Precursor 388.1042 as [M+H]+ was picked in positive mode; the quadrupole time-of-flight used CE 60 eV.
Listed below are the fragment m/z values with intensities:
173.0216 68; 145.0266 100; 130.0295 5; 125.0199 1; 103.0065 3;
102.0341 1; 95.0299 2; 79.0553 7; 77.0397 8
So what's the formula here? C17H17ClF3N3O2. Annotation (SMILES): O=C(NC1CC(Cn2cc(Cl)cn2)CC1O)c1ccccc1C(F)(F)F.
